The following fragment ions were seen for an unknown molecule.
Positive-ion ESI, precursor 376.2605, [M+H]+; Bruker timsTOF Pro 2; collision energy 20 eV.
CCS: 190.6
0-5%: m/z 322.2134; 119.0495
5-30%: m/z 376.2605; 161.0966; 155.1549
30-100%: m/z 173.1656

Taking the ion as [M+H]+, the neutral mass is 376.2605 - 1.0073 = 375.2532 Da.
Formula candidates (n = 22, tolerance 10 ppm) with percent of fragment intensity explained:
C14H33N9OS +0.9 ppm, 92%
C21H33N3O3 +2.7 ppm, 100%
C17H29N9O +9.9 ppm, 96%
Fragment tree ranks C21H33N3O3 first (+2.7 ppm, RDBE 7).
Fragments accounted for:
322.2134 C17H28N3O3+, loss of C4H6
173.1656 C9H21N2O+, loss of C12H13NO2
161.0966 C11H13O+, loss of C10H21N3O2
155.1549 C9H19N2+, loss of C12H15NO3
Assign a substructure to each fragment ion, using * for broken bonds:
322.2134 *Oc1ccccc1CNC(=O)N1CCN(CC(C)(C)O)C(C)C1
173.1656 *N1CCN(CC(C)(C)O)C(C)C1
161.0966 *Cc1ccccc1OCC1CC1
155.1549 *N1CCN(CC(*)(C)C)C(C)C1
Spectrum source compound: c1ccc(OCC2CC2)c(CNC(=O)N2CCN(CC(C)(C)O)C(C)C2)c1, C21H33N3O3.
